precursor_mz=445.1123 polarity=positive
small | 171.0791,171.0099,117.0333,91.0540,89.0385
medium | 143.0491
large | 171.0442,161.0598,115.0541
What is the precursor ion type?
[M+H]+
Formula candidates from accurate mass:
C23H19ClF2N2O3 (-0.5 ppm), C19H20N6O3S2 (+2.7 ppm), C18H21F5O5S (+4.6 ppm); 168 CHNOPSFCl formulas within 5 ppm
Anyone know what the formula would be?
C23H19ClF2N2O3
State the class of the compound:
Benzenoids > Benzene and substituted derivatives > Benzoyl derivatives
Functional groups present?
amide; benzene ring; piperidine; furan; aryl chloride
Q: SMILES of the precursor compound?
c1cc(C(=O)N2CC(C(=O)Nc3ccc(Cl)cc3)CC(F)(F)C2)cc(-c2ccco2)c1
Which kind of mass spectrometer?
Orbitrap ID-X
Collision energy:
NCE 60
